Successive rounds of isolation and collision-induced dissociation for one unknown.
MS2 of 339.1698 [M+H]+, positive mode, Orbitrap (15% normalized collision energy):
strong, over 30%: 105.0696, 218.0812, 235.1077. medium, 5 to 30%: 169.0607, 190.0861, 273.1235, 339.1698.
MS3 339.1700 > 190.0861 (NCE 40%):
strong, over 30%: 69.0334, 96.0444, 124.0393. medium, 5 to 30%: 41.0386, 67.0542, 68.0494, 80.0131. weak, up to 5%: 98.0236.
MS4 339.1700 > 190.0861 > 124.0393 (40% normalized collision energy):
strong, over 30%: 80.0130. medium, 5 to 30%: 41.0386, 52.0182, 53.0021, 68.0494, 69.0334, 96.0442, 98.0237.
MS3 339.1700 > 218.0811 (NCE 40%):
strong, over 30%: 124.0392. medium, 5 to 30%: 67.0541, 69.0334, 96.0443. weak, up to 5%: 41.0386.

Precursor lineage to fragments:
C20H23N2O3+ -(C9H11NO)-> C11H12NO2+ -(C5H6)-> C6H6NO2+
C20H23N2O3+ -(C8H11N)-> C12H12NO3+
- Write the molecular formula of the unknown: C20H22N2O3
- Name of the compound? 2-(1,3-dioxo-1,3,3a,4,7,7a-hexahydro-2H-4,7-methanoisoindol-2-yl)-N-(1-phenylethyl)propanamide
- Putative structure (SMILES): CC(NC(=O)C(C)N1C(=O)C2C3C=CC(C3)C2C1=O)c1ccccc1
